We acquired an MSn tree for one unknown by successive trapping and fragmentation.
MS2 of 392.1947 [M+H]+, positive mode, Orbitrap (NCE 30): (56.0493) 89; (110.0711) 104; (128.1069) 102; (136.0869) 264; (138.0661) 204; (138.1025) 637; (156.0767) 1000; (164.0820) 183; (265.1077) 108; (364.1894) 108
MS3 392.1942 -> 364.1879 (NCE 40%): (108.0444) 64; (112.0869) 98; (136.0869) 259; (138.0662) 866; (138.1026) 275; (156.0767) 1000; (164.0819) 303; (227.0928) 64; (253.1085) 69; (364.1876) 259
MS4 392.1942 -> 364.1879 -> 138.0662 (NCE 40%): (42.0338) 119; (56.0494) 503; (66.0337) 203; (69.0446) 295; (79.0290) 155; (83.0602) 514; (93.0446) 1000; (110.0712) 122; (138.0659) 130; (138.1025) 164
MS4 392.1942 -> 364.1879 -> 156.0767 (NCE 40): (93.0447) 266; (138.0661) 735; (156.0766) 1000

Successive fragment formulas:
C19H22N9O+ -(N2)-> C19H22N7O+
MolecularFormula: C19H21N9O
Give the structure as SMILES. CC1=C(C(=O)Nc2cccc(-c3n[nH]c(C4CC4)n3)c2)C(C)n2nnnc2N1C
